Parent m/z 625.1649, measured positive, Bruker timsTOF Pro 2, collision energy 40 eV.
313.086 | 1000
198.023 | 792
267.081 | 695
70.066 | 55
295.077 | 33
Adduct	[2M+H]+
Formula	C13H16N2O5S
Smiles	Cc1cc(C(=O)N2CCCC2C(=O)O)ccc1S(N)(=O)=O
Name	(2R)-1-(3-methyl-4-sulfamoylbenzoyl)pyrrolidine-2-carboxylic acid
